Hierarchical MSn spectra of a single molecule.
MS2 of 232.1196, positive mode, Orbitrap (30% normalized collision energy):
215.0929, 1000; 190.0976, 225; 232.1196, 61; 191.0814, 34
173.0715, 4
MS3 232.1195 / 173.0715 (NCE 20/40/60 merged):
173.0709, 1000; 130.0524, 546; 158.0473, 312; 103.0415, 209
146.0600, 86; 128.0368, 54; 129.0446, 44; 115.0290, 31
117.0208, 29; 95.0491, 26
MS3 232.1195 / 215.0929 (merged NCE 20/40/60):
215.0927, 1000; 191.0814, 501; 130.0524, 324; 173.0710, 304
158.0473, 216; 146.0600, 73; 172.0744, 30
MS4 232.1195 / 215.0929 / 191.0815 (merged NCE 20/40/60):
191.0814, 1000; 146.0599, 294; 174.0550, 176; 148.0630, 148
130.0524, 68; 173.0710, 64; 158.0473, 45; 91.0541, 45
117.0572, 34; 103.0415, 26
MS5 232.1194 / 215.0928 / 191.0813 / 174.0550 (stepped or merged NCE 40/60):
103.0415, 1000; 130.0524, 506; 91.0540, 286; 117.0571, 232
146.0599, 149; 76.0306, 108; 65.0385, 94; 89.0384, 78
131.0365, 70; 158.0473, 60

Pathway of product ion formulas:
C11H14N5O+, minus CH5N3 gives C10H9N2O+
C11H14N5O+, minus H3N gives C11H11N4O+
ADDUCT: [M+H]+
FORMULA: C11H13N5O
SMILES: n1c(N=C(N)N)nc(C)c2ccc(OC)cc12
NAME: MPO-IN-28
